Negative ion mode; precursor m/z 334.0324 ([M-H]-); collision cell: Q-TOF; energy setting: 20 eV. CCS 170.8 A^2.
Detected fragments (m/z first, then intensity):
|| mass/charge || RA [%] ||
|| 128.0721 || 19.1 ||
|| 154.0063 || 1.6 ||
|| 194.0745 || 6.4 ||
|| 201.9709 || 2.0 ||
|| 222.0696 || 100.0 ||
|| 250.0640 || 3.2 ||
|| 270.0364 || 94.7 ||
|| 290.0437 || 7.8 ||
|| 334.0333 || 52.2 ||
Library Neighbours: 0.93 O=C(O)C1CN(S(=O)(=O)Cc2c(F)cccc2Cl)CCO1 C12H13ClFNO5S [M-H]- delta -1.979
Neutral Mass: 335.0394
Formula: C13H15ClFNO4S
Precursor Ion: C13H14ClFNO4S-
Smiles: O=C(O)C1CCCN(S(=O)(=O)Cc2c(F)cccc2Cl)C1
